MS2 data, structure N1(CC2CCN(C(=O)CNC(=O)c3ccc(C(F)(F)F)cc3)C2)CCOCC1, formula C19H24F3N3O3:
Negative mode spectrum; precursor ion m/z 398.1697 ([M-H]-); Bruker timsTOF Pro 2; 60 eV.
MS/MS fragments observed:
[184.038,73.5] [180.026,4.5] [164.031,14.0] [152.033,3.1] [145.027,100.0] [144.025,13.6] [132.025,3.1] [124.019,4.1]
Collision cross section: 200.9
